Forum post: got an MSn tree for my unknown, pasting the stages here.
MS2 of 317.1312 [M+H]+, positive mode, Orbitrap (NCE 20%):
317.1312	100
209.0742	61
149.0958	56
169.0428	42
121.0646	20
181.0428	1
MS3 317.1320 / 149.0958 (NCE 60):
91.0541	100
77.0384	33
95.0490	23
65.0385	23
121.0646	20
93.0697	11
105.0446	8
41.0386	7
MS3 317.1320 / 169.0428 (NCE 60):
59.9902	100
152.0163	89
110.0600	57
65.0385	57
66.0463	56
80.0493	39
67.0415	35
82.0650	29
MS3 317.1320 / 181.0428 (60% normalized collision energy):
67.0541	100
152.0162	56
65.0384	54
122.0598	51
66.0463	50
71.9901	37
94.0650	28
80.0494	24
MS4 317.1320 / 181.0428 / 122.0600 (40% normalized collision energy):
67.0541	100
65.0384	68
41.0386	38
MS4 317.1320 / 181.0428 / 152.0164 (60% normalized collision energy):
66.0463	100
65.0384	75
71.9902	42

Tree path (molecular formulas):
C17H21N2O2S+, minus C7H8N2OS gives C10H13O+
C17H21N2O2S+, minus C10H12O gives C7H9N2OS+
C17H21N2O2S+, minus C9H12O gives C8H9N2OS+, minus CHNS gives C7H8NO+
C17H21N2O2S+, minus C9H12O gives C8H9N2OS+, minus CH3N gives C7H6NOS+
1. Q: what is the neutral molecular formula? C17H20N2O2S
2. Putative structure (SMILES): Cc1ccc(OCCCSc2nc(=O)c3c([nH]2)CCC3)cc1
